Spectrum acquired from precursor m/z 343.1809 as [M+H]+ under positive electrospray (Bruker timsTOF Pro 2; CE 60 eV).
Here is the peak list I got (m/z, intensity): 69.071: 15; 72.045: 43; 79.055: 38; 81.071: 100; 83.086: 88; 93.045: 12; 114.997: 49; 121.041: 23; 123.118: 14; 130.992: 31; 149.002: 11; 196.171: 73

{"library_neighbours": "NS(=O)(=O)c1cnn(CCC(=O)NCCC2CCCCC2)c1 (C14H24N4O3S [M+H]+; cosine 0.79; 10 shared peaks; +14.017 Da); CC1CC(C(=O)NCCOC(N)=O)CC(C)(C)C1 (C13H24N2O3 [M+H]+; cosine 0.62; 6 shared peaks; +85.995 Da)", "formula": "C15H26N4O3S", "fragments": "196.171 C12H22NO+; 83.086 C6H11+; 81.071 C6H9+", "groups": "amide, sulfonamide, pyrazole", "smiles": "NS(=O)(=O)c1cnn(CCC(=O)NCCCC2CCCCC2)c1"}
